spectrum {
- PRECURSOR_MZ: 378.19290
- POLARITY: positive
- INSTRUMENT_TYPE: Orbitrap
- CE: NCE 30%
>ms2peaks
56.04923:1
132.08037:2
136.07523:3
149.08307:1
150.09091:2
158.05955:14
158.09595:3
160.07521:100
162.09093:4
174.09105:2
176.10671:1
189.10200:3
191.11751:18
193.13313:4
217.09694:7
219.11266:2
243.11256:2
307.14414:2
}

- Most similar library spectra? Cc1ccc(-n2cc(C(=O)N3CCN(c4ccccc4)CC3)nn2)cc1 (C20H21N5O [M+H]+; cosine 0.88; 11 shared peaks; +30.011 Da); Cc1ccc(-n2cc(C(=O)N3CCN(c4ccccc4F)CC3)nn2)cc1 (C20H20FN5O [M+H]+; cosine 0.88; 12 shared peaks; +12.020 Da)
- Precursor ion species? [M+H]+
- Formulas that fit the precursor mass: C21H23N5O2 (+1.2 ppm), C10H26ClF2N9O2 (-2.6 ppm), C13H27F4N5OS (-4.3 ppm); 32 CHNOPSFCl formulas within 5 ppm
- Best-fit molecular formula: C21H23N5O2
- Which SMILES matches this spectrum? COc1cccc(N2CCN(C(=O)c3cn(-c4ccc(C)cc4)nn3)CC2)c1
- Known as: 1-(3-methoxyphenyl)-4-[1-(4-methylphenyl)-1H-1,2,3-triazole-4-carbonyl]piperazine
